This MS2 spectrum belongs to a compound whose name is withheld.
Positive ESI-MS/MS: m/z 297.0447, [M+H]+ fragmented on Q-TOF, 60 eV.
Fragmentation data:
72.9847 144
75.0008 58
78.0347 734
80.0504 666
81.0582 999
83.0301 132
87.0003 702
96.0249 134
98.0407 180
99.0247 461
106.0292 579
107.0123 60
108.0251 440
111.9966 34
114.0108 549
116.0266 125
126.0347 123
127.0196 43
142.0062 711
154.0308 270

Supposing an [M+H]+ ion, M works out to 297.0447 - 1.0073 = 296.0374 Da.
Mass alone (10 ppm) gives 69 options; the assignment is C13H10ClFN2O3, error +3.5 ppm, RDBE 9.
Formulas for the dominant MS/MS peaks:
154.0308 C7H5FNO2+, loss of C6H6ClNO
126.0347 C6H5FNO+, loss of C7H6ClNO2
116.0266 C5H7ClN+, loss of C8H4FNO3
114.0108 C5H5ClN+, loss of C8H6FNO3
106.0292 C6H4NO+, loss of C7H7ClFNO2
81.0582 C5H7N+, loss of C8H4ClFNO3
These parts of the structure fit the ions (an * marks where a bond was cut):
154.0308 *Nc1cc(C(=O)O)ccc1F
116.0266 *c1cc(Cl)cn1C
114.0108 *c1cc(Cl)cn1C
106.0292 *C(=O)c1cc(*)cn1C
Correct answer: Cn1cc(Cl)cc1C(=O)Nc1cc(C(=O)O)ccc1F with formula C13H10ClFN2O3
